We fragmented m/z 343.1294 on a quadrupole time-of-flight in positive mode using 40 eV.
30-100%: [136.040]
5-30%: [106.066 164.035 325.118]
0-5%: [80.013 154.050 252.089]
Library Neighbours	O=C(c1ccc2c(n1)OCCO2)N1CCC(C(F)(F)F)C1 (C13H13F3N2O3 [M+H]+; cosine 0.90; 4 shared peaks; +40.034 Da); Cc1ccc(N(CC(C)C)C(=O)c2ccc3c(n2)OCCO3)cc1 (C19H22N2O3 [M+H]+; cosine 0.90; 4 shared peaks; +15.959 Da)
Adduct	[M+H]+
Candidate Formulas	C13H21F3N2O3S (-1.1 ppm), C18H18N2O5 (+1.6 ppm), C14H25F2O3PS (-2.6 ppm); 76 CHNOPSFCl formulas within 10 ppm
Formula	C18H18N2O5
Fragments	325.118 C18H17N2O4+; 164.035 C8H6NO3+; 136.040 C7H6NO2+; 106.066 C7H8N+; 80.013 C4H2NO+
Rdbe	11
Groups	carboxylic acid; amide; benzene ring; pyridine
Smiles	O=C(O)C(C)Cc1ccc(NC(=O)c2ccc3c(n2)OCCO3)cc1
